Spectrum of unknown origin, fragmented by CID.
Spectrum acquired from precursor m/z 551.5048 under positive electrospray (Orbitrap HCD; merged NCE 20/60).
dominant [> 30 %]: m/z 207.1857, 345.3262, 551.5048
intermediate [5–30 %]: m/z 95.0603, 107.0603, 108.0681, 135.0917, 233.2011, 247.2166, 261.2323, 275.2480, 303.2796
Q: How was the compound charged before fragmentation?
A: [M+H]+
Q: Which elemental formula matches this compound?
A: C36H62N4
Q: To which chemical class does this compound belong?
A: Hydropyridines
Q: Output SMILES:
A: CCCCCCCCN=c1ccn(CCCCCCCCCCn2ccc(=NCCCCCCCC)cc2)cc1
Q: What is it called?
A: Octenidine
